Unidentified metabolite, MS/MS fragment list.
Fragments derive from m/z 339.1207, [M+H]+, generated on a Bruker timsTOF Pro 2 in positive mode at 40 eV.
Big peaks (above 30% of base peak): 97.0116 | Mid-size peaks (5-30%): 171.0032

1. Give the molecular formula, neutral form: C16H22N2O2S2
2. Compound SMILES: CC(C)(C)NS(=O)(=O)c1ccccc1CNCc1cccs1
